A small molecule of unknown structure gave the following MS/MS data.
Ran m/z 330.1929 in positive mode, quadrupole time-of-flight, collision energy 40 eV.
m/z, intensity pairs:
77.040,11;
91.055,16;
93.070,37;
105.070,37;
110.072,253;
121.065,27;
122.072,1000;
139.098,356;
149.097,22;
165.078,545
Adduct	[M+H]+
Formula	C17H23N5O2
Smiles	CCOCc1ccc(CNC(=O)NCc2nnc3n2CCC3)cc1
Name	1-{[4-(ethoxymethyl)phenyl]methyl}-3-({5H,6H,7H-pyrrolo[2,1-c][1,2,4]triazol-3-yl}methyl)urea
